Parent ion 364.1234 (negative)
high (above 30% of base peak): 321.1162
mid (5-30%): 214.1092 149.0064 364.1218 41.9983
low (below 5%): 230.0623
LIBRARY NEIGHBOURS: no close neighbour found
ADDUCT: [M-H]-
CANDIDATE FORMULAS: C18H21ClFN3O2 (+0.1 ppm), C11H20F5N5OS (-0.5 ppm), C19H19N5OS (-1.0 ppm), C10H25ClFN5O4S (+1.9 ppm); 40 CHNOPSFCl formulas within 5 ppm
FORMULA: C19H19N5OS
FRAGMENTS: 149.0064 C8H5OS-, 41.9983 CNO-
DIAGNOSTIC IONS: 41.9983 = cyanate
RDBE: 13
SMILES: CCc1c(C#N)c(SC(C(N)=O)c2ccccc2)nc(N(C)C)c1C#N
INSTRUMENT: Orbitrap ID-X
COLLISION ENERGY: NCE 15%
